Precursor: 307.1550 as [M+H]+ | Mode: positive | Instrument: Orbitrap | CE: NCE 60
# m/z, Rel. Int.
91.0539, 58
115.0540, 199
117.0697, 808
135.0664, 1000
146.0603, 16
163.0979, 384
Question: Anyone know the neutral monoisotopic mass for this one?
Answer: 306.1481
Question: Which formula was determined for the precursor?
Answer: C18H19N4O+
Question: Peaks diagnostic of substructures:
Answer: 91.0539 = benzyl/tropylium
Question: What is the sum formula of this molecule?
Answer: C18H18N4O
Question: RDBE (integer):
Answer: 12
Question: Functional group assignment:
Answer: amide; benzene ring; pyridine; imidazole
Question: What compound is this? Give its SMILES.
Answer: CCn1c(NC(=O)C2Cc3ccccc3C2)nc2cccnc21
